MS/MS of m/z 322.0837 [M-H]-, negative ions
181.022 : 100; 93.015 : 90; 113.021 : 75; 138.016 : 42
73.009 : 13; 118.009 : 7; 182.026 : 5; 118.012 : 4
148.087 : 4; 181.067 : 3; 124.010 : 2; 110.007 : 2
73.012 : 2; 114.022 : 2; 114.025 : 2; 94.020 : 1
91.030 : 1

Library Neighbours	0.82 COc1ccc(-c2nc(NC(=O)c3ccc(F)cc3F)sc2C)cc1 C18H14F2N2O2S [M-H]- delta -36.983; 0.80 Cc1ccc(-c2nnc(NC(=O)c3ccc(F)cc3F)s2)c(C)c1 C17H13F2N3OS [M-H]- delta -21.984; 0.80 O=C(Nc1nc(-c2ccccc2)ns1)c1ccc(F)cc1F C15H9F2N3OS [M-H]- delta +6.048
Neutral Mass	323.0904
Formula	C15H15F2N3OS
Fragments	138.016 C7H2F2N-, 113.021 C6H3F2-, 73.009 C6H-
Smiles	O=C(Nc1ncc(C2CCNCC2)s1)c1cc(F)cc(F)c1
Instrument	Bruker timsTOF Pro 2
Collision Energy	60 eV
Ccs	177.6
